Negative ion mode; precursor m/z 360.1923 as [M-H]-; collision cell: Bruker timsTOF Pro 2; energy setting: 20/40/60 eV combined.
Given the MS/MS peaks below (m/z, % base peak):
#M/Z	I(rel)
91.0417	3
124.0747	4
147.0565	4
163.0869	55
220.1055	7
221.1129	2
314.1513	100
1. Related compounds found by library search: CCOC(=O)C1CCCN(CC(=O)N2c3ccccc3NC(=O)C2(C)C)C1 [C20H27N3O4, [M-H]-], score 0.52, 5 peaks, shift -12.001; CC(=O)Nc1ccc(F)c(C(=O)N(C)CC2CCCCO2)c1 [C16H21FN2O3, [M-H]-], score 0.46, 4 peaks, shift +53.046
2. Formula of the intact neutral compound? C19H27N3O4
3. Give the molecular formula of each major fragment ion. 314.1513 C17H20N3O3-; 163.0869 C9H11N2O-; 147.0565 C8H7N2O-
4. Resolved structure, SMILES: CCOC(=O)C1CCCN(CC(=O)Nc2ccc(C(=O)N(C)C)cc2)C1
